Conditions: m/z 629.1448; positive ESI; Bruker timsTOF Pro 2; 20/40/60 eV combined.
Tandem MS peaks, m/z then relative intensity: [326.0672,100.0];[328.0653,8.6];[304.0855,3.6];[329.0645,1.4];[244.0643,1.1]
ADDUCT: [2M+Na]+
FORMULA: C12H17NO6S
SMILES: COc1cccc(OC)c1S(=O)(=O)N(C)CCC(=O)O
